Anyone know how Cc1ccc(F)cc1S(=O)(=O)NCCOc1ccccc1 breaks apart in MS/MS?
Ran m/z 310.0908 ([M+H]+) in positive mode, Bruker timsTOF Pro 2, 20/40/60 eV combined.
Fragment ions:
peakList <- data.frame(mz = c(109.045, 216.049, 173.008, 83.030, 127.056),
  intensity = c(100, 88, 34, 34, 4),
  ion = c("C7H6F+", "C9H11FNO2S+", "C7H6FO2S+", NA, NA))
Collision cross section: 176.1
